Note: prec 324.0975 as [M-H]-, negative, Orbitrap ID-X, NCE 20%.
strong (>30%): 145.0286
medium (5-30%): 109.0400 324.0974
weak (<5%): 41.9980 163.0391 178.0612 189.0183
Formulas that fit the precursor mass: C8H14F3N9S (+0.9 ppm), C20H17ClFN (+4.4 ppm), C17H15N3O4 (-4.6 ppm); 31 CHNOPSFCl formulas within 5 ppm. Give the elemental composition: C17H15N3O4. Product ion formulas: 145.0286 C9H5O2-, 109.0400 C5H5N2O-, 41.9980 CNO-. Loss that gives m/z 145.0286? C8H9N3O2. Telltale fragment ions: 41.9980 = cyanate. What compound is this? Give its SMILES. Cc1ccc(=O)n(CCNC(=O)c2cc(=O)c3ccccc3o2)n1.
